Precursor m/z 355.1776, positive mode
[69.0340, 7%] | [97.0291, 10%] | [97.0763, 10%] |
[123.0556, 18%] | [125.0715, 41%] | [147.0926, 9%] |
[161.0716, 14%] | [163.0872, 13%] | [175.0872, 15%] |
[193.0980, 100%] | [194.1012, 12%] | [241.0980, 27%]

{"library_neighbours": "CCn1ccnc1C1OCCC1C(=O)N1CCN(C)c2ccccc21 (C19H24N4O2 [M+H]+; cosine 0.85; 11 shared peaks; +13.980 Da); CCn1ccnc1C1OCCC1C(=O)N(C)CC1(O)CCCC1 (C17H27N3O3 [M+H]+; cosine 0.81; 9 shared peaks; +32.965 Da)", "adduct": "[M+H]+", "formula": "C19H22N4O3", "rdbe": "11", "groups": "amide, lactam, benzene ring, imidazole", "smiles": "CCn1ccnc1C1OCCC1C(=O)N1CC(=O)N(C)c2ccccc21", "instrument": "Bruker timsTOF Pro 2", "collision_energy": "40 eV", "ccs": "181.3"}
